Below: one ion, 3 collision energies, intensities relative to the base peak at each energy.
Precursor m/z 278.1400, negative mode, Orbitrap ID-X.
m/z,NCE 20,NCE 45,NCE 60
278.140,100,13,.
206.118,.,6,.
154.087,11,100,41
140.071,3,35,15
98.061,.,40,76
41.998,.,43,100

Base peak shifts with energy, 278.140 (C15H20NO4-) first, then 41.998 (CNO-) at the top of the ramp.
What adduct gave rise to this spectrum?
[M-H]-
What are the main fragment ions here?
154.087 C8H12NO2-, 140.071 C7H10NO2-, 98.061 C5H8NO-, 41.998 CNO-
Identify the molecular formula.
C15H21NO4
Structure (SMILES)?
O=C(NC1CC=CCC1C(=O)O)C1CCC2CC1CO2
